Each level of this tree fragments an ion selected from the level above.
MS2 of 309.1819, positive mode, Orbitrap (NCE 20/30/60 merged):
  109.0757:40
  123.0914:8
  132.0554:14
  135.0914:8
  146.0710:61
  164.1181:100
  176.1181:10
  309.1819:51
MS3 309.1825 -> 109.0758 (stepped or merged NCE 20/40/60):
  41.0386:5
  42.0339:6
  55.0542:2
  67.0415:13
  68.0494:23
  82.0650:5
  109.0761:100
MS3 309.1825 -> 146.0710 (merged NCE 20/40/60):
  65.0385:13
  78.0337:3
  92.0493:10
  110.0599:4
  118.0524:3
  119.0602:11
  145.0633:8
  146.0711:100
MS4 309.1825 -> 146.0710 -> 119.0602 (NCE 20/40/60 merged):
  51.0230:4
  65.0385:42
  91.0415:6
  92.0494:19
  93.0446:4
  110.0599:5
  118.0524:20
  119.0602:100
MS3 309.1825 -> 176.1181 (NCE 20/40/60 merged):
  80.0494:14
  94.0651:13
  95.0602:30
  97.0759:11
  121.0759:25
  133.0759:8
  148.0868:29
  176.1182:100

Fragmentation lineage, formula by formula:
C17H21N6+ -(C11H12N4)-> C6H9N2+
C17H21N6+ -(C9H13N3)-> C8H8N3+ -(CHN)-> C7H7N2+
C17H21N6+ -(C7H7N3)-> C10H14N3+
adduct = [M+H]+
formula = C17H20N6
smiles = Cn1cncc1C1CCN(Cc2ccnc3nccnc23)CC1
